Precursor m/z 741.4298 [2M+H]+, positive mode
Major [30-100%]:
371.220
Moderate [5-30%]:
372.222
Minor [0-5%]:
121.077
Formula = C19H26N6O2
Fragments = 371.220 C19H27N6O2+; 121.077 C7H9N2+
Smiles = CN(CCC(=O)N1CCC(C2CC2)C1c1n[nH]c(=O)n1C)c1ccncc1
Instrument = Bruker timsTOF Pro 2
Collision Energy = 60 eV
Ccs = 266.1
